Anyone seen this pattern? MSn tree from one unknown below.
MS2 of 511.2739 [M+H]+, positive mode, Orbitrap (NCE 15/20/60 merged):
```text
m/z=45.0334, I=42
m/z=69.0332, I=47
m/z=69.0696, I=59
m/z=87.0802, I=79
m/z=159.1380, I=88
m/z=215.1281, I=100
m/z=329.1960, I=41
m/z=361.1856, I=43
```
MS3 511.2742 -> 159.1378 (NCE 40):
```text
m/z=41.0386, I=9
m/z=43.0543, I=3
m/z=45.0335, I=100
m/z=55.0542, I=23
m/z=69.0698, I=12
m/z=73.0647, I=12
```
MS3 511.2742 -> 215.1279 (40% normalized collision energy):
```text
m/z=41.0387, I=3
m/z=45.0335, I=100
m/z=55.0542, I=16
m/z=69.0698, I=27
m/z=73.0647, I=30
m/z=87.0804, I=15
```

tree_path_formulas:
C23H43O12+ -(C14H24O10)-> C9H19O2+
C23H43O12+ -(C12H24O8)-> C11H19O4+
FORMULA	C23H42O12
CLASS	Depsipeptides
SMILES	CCC(C)C(O)C(=O)OC(C(=O)OC(C(=O)OCC(O)C(O)C(O)C(O)CO)C(C)CC)C(C)C
